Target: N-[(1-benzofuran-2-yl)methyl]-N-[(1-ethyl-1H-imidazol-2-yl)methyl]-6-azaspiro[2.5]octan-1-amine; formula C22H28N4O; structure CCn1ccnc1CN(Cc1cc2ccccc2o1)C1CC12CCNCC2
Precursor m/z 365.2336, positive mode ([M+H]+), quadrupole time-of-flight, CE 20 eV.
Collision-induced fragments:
365.234 -> I=999; 109.077 -> I=425; 131.050 -> I=285; 256.146 -> I=193; 239.119 -> I=98; 269.165 -> I=80; 227.119 -> I=71; 218.166 -> I=59; 240.136 -> I=49; 110.097 -> I=25; 268.145 -> I=23
CCS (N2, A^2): 187.6
